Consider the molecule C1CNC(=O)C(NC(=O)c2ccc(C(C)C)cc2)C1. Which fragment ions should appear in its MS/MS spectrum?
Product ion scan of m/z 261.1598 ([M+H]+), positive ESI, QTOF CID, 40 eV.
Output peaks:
Product m/z	abundance	assignment
91.0553	303	C7H7+
103.0554	23	C8H7+
104.0629	37	C8H8+
117.0707	57	C9H9+
119.0864	166	C9H11+
132.0579	44	C9H8O+
146.0971	27	C10H12N+
147.0818	1000	C10H11O+
